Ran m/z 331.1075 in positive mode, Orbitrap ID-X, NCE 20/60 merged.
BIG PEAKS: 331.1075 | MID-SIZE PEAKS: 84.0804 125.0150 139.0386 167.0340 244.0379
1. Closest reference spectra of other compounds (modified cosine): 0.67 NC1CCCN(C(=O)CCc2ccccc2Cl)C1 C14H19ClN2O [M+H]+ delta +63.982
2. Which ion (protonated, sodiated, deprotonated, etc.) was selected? [M+H]+
3. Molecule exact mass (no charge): 330.0996
4. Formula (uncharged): C15H15ClN6O
5. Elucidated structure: Clc1cccc(Nc2nc3nonc3nc2N2CCCCC2)c1
